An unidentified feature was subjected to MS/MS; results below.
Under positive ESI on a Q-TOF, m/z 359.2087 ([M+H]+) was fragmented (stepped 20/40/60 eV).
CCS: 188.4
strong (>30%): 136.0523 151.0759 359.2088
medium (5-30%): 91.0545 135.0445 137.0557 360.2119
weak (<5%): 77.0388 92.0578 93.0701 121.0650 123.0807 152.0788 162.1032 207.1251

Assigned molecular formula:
C19H26N4O3
Any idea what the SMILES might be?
COc1cccc(CN2CC(C(N)=O)C(c3cnn(C)c3C)C2)c1OC
Common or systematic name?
(3R,4S)-1-[(2,3-dimethoxyphenyl)methyl]-4-(1,5-dimethyl-1H-pyrazol-4-yl)pyrrolidine-3-carboxamide
